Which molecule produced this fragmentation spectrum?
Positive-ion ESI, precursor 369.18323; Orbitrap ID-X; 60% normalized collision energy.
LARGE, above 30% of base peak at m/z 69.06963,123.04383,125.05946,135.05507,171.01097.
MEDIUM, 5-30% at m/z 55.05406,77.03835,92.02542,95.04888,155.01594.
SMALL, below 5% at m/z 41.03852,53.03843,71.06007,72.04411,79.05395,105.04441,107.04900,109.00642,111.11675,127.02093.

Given [M+H]+, one obtains M = 369.18323 - 1.0073 = 368.1760 Da.
Elemental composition C18H28N2O4S (-2.8 ppm, RDBE 6), picked from 34 formulas within 5 ppm.
Explaining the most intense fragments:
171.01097 C7H7O3S+, loss of C11H22N2O
155.01594 C7H7O2S+, loss of C11H22N2O2
95.04888 C6H7O+, loss of C12H22N2O3S
92.02542 C6H4O+, loss of C12H25N2O3S
77.03835 C6H5+, loss of C12H24N2O4S; phenyl
69.06963 C5H9+, loss of C13H20N2O4S
55.05406 C4H7+, loss of C14H22N2O4S
The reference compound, C1CCCC(NC(=O)CCNS(=O)(=O)c2ccc(OC)cc2)CCC1, has the formula C18H28N2O4S.
